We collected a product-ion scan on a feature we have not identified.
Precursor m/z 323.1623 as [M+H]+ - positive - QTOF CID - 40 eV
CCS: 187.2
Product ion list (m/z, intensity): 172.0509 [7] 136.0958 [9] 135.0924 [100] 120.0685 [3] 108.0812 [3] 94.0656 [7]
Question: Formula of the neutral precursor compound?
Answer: C17H18N6O
Question: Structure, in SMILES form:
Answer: Cn1ncc2c1CCCC2NC(=O)c1ccc(-n2cncn2)cc1
